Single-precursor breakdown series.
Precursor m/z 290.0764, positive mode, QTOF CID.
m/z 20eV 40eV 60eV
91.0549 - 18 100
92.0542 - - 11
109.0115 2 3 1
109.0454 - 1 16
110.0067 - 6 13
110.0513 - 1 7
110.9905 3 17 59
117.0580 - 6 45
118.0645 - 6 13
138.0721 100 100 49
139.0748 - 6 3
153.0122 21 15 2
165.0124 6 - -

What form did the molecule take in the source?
[M+H]+
What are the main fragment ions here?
153.0122 C6H5N2OS+; 138.0721 C8H9FN+; 109.0454 C7H6F+
Neutral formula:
C14H12FN3OS
Assigned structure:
Cc1cccc(F)c1NCc1nnc(-c2cccs2)o1
Putative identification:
2-fluoro-6-methyl-N-{[5-(thiophen-2-yl)-1,3,4-oxadiazol-2-yl]methyl}aniline
